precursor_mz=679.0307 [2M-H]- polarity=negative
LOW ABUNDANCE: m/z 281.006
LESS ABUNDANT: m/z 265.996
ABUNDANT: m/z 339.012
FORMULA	C13H12N2O5S2
SMILES	C(NS(=O)(=O)c1cccc(NC(=O)c2ccsc2)c1)C(=O)O
NAME	2-[3-(thiophene-3-amido)benzenesulfonamido]acetic acid
INSTRUMENT	Bruker timsTOF Pro 2
COLLISION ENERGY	40 eV
CCS	228.0
